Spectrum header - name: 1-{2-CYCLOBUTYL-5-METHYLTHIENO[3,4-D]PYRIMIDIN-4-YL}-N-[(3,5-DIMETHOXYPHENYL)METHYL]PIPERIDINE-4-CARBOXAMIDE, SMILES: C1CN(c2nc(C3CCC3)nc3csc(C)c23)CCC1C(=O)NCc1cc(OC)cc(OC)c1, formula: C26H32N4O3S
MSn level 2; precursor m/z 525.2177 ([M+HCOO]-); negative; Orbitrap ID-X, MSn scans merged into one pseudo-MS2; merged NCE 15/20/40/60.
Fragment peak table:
idx	ProductMz	int	Annotation
1	44.9976	100
2	218.0743	21
3	190.0430	20
4	479.2102	15	C26H31N4O3S-
